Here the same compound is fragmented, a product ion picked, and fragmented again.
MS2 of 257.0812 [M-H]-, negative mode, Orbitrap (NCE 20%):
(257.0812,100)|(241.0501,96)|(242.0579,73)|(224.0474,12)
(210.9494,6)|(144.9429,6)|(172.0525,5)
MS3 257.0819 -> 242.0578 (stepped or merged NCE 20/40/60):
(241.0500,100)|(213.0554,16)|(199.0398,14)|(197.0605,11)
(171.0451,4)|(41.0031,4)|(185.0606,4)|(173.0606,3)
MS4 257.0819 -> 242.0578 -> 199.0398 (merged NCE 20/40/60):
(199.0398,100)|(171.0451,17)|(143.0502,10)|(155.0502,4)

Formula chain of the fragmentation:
C15H13O4- -(CH3)-> C14H10O4- -(C2H3O)-> C12H7O3-
So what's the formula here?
C15H14O4
Biosynthetic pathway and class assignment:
Shikimates and Phenylpropanoids / Stilbenoids / Monomeric stilbenes
What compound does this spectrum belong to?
Rhapontigenin
What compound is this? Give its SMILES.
COc1ccc(C=Cc2cc(O)cc(O)c2)cc1O
Reported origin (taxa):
Rheum rhaponticum, Rheum rhabarbarum, Rheum undulatum, Schizocarphus nervosus and 4 more
